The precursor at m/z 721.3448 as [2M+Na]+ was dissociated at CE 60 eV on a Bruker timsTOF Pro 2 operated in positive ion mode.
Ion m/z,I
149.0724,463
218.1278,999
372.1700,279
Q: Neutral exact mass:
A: 349.1790
Q: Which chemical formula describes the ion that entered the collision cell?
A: C42H46N6NaO4+
Q: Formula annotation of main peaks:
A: 218.1278 C12H16N3O+
Q: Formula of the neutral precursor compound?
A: C21H23N3O2
Q: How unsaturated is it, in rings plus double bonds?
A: 12
Q: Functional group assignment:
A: amide, benzene ring
Q: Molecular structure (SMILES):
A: Cc1ccc(CC(=O)Nc2c(C)cccc2-c2nc(C(C)C)no2)cc1
